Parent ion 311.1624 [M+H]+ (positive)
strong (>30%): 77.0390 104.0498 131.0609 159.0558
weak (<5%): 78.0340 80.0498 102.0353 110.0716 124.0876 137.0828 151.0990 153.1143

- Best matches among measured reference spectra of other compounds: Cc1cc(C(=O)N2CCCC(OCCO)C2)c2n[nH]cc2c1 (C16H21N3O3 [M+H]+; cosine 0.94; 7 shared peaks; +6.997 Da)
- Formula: C16H18N6O
- Please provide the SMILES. C(=O)(c1cc(C)cc2c[nH]nc12)N1CCn2c(CC)nnc2C1
- Instrument: Bruker timsTOF Pro 2
- CE: 60 eV
- CCS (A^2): 177.4
